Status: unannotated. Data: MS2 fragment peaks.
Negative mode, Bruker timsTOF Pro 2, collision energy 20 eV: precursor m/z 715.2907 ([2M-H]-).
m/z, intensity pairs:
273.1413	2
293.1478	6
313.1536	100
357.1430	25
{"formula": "C17H21F3N2O3", "smiles": "CNC(=O)CC1CCN(C(C(=O)O)c2ccccc2C(F)(F)F)CC1"}
